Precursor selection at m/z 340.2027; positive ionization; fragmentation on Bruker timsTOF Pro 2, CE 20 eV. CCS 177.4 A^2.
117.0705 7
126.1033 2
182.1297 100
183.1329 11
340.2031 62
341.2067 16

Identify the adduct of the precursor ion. [M+H]+. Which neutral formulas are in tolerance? C20H25N3O2 (+2.2 ppm), C14H30ClN3O4 (+8.7 ppm), C13H30N3O5P (+9.2 ppm); 29 CHNOPSFCl formulas within 10 ppm. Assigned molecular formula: C20H25N3O2. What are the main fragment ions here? 182.1297 C9H16N3O+; 117.0705 C9H9+. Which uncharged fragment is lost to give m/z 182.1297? C11H10O. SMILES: c1cccc2c1C(CC(=O)N1CCCC(c3noc(CC)n3)C1)CC2.
